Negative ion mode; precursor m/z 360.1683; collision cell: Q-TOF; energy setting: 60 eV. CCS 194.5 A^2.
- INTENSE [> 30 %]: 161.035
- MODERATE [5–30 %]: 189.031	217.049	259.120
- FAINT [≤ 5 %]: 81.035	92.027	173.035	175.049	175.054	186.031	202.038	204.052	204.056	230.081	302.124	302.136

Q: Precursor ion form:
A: [M-H]-
Q: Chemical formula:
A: C17H23N5O4
Q: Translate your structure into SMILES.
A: COc1cc2nc(CN3CCN(CC(N)=O)CC3)[nH]c(=O)c2cc1OC
